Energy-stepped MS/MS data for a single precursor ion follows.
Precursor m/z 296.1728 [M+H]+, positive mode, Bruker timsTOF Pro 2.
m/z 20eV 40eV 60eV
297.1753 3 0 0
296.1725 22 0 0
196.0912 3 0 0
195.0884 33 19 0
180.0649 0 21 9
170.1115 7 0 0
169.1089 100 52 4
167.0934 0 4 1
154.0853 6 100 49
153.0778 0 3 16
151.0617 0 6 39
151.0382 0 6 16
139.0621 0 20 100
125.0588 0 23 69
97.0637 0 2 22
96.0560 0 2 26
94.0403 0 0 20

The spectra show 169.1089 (C7H13N4O+) as the strongest signal at low energy, with 139.0621 (C5H7N4O+) taking its place at high energy.
1. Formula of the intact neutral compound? C13H21N5O3
2. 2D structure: COc1ncnc(N(C)C)c1NC(=O)NC1(C)CCOC1
